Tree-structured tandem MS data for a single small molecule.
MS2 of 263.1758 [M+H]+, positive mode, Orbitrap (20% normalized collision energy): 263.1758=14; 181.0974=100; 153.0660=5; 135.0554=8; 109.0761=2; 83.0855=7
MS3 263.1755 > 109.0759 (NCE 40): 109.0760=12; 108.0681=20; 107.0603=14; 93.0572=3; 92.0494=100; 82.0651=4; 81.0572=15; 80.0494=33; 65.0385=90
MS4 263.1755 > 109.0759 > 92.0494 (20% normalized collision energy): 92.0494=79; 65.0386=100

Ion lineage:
C15H23N2O2+ -(C9H14O2)-> C6H9N2+ -(H3N)-> C6H6N+
Formula	C15H22N2O2
Smiles	CCOC(=O)c1ccc(NC2CCCCC2)c(N)c1
Name	Ferrostatin-1
